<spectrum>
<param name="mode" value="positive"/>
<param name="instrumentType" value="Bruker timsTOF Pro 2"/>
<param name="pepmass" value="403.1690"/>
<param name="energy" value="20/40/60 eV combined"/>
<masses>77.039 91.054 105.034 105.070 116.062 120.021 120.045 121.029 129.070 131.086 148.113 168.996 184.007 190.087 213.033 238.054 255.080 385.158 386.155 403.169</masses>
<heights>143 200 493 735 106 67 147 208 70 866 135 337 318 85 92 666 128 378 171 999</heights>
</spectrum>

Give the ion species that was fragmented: [M+H]+. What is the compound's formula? C21H26N2O4S. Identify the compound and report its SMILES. Cc1ccccc1CC(CO)NC(=O)c1cccc(S(=O)(=O)NCC2CC2)c1. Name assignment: 3-[(cyclopropylmethyl)sulfamoyl]-N-[1-hydroxy-3-(2-methylphenyl)propan-2-yl]benzamide.
